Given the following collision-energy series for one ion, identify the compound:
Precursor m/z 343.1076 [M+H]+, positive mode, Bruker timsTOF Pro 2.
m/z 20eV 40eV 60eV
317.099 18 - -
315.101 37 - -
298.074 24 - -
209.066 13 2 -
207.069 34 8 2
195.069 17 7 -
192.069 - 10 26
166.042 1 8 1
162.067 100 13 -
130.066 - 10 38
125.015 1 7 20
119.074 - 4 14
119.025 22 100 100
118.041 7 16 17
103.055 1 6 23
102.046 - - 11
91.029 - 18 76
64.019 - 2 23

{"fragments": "207.069 C11H12ClN2+; 195.069 C10H12ClN2+; 130.066 C9H8N+; 125.015 C7H6Cl+; 119.074 C8H9N+; 103.055 C8H7+; 102.046 C8H6+; 91.029 C5H3N2+", "formula": "C16H15ClN6O", "smiles": "C(=O)(c1ccc2nnnn2c1)N1CCNC(c2ccc(Cl)cc2)C1"}
